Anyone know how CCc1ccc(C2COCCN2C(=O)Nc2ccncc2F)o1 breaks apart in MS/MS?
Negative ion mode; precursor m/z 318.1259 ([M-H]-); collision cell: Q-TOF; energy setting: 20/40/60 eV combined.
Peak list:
93.0337:10%  107.0483:8%  109.0660:17%  111.0361:100%  123.0822:4%  150.0922:84%  180.1023:58%  318.1255:52%
Collision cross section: 179.4
